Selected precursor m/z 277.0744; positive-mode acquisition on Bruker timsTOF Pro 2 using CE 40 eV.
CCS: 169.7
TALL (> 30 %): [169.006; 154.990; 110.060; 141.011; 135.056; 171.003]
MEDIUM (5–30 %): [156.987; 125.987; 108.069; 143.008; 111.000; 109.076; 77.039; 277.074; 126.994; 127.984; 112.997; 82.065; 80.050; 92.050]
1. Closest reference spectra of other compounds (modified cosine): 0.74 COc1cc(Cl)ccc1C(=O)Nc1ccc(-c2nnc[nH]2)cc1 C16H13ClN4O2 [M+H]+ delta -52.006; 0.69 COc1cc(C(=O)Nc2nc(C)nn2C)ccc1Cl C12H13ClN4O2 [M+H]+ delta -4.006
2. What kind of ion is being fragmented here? [M+H]+
3. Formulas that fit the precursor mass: C9H10F2N4O4 (+0.4 ppm), C14H13ClN2O2 (+2.1 ppm), C6H11F3N4O5 (-3.7 ppm), C10H6F2N8 (-4.4 ppm), C13H18Cl2O2 (-4.6 ppm); 44 CHNOPSFCl formulas within 10 ppm
4. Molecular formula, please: C14H13ClN2O2
5. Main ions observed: 169.006 C8H6ClO2+; 154.990 C7H4ClO2+; 141.011 C7H6ClO+; 135.056 C7H7N2O+; 125.987 C6H3ClO+
6. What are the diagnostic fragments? 77.039 = phenyl
7. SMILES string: COc1cc(Cl)cc(C(=O)Nc2cncc(C)c2)c1
